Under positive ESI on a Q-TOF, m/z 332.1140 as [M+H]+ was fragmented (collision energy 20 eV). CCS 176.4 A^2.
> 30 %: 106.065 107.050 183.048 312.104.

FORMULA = C15H19F2NO3S
FRAGMENTS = 312.104 C15H19FNO3S+; 183.048 C9H11O2S+; 106.065 C7H8N+
NEUTRAL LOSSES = FH (hydrogen fluoride) to 312.104
SMILES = CCS(=O)(=O)c1ccc(CNC(=O)CC2CC(F)(F)C2)cc1
